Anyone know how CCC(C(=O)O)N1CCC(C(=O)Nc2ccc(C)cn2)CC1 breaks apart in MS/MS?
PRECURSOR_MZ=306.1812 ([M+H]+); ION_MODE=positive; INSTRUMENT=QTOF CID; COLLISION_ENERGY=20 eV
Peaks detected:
109.0759 <0.230> [C6H9N2+]
170.1196 <0.063>
198.1133 <1.000> [C10H16NO3+]
220.1440 <0.088> [C12H18N3O+]
260.1766 <0.142> [C15H22N3O+]
306.1808 <0.792> [C16H24N3O3+]
